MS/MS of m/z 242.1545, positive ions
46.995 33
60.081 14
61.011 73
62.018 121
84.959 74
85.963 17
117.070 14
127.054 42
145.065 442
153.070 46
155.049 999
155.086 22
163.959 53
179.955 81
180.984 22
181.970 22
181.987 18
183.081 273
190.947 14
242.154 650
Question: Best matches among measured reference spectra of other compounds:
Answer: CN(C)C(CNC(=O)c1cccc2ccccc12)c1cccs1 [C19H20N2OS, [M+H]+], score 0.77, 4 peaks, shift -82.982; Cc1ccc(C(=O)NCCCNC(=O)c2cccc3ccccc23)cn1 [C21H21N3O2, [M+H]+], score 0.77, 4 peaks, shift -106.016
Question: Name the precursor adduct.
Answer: [M]+
Question: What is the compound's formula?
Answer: C16H20NO+
Question: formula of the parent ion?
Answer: C16H20NO+
Question: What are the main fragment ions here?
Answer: 183.081 C13H11O+; 155.049 C11H7O+; 153.070 C12H9+; 127.054 C10H7+
Question: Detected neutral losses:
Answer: C3H9N (trimethylamine) to 183.081
Question: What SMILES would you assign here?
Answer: c1cccc2cc(C(=O)CC[N+](C)(C)C)ccc12
Question: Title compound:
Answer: beta-NETA
Question: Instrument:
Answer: Orbitrap ID-X
Question: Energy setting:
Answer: NCE 20/45/60 merged
